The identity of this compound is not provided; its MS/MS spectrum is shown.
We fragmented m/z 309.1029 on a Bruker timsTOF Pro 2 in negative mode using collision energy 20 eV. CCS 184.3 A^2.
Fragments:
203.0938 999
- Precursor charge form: [M-H]-
- Which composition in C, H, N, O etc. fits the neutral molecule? C13H18N4O3S
- Structure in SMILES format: C(Cn1ccc(NC(=O)c2[nH]c(C)cc2C)n1)S(C)(=O)=O
- Which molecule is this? N-[1-(2-methanesulfonylethyl)-1H-pyrazol-3-yl]-3,5-dimethyl-1H-pyrrole-2-carboxamide
